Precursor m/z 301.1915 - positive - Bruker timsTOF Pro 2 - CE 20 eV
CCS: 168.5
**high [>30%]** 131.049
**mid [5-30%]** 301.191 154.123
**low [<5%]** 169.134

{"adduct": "[M+H]+", "formula": "C18H24N2O2", "name": "N-[(1-benzofuran-2-yl)methyl]-1-(oxolan-3-yl)piperidin-4-amine", "smiles": "c1ccc2oc(CNC3CCN(C4CCOC4)CC3)cc2c1"}
